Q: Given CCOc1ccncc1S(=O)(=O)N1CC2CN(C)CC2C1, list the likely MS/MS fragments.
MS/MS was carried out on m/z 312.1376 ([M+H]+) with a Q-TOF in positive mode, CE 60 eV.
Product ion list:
68.051:72[C4H6N+] 77.039:36[C6H5+] 80.050:375[C5H6N+] 81.058:69[C5H7N+] 82.066:959[C5H8N+] 84.082:999[C5H10N+] 94.029:41[C5H4NO+] 94.066:874[C6H8N+] 96.082:418[C6H10N+] 97.076:42 98.097:207[C6H12N+] 108.082:284[C7H10N+] 122.061:73[C7H8NO+] 125.108:591[C7H13N2+] 127.124:302[C7H15N2+] 157.991:38[C5H4NO3S+]
Collision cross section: 172.5
